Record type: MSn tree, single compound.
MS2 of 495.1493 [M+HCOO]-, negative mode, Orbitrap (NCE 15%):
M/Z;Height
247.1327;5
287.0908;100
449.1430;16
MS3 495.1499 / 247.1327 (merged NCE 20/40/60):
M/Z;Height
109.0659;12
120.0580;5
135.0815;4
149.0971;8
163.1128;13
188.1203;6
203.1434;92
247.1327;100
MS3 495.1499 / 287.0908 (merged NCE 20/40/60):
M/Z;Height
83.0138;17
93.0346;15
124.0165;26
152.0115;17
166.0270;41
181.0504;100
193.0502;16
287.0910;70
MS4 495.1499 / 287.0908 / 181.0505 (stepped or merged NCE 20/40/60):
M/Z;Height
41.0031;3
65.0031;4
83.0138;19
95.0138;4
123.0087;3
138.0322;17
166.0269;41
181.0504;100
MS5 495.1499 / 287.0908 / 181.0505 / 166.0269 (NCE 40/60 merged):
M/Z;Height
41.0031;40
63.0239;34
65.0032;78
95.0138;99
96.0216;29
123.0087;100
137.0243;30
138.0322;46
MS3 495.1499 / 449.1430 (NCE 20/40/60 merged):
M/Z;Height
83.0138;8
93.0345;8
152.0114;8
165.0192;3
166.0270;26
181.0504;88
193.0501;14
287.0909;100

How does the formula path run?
C23H27O12-, minus C7H12O7 gives C16H15O5-, minus C7H6O gives C9H9O4-, minus CH3 gives C8H6O4-
C23H27O12-, minus CH2O2 gives C22H25O10-
{"formula": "C22H26O10", "class": "Flavonoid glycosides", "smiles": "COc1ccc(CCC(=O)c2c(O)cc(O)cc2OC2OC(CO)C(O)C(O)C2O)cc1", "reported_from": "Iryanthera sagotiana"}
